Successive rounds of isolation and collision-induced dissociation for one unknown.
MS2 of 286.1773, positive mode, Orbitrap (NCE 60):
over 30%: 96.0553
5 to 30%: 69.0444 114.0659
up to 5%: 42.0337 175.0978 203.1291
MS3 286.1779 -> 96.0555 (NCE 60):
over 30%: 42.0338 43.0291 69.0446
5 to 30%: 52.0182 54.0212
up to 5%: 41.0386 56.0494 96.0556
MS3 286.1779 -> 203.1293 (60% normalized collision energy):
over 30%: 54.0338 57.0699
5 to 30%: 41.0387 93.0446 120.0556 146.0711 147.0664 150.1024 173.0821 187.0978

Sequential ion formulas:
C14H20N7+ -(C10H14N4)-> C4H6N3+
C14H20N7+ -(C3H5N3)-> C11H15N4+
adduct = [M+H]+
formula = C14H19N7
smiles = Cn1ncc(CNc2nccn3nc(C(C)(C)C)cc23)n1
